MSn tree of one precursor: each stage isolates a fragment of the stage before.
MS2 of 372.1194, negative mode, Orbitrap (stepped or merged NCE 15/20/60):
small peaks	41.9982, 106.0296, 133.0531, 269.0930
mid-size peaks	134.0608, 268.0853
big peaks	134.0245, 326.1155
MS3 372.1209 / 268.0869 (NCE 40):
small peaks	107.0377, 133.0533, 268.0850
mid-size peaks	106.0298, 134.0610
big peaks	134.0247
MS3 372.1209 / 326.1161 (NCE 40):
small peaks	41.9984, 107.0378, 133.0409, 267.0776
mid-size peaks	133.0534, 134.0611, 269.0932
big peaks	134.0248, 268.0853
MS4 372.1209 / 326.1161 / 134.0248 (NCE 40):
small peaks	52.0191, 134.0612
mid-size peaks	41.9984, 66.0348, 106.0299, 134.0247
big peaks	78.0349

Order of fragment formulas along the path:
C18H18N3O6-, minus CH2O2 gives C17H16N3O4-, minus C10H12N2O2 gives C7H4NO2-
What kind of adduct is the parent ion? [M+HCOO]-. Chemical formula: C17H17N3O4. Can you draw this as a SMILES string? NC(=O)COc1ccc(NC(=O)c2cc(C3CC3)[nH]c(=O)c2)cc1.
